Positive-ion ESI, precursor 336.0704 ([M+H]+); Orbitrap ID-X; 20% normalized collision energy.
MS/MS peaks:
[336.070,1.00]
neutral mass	335.0633
formula	C15H18BrN3O
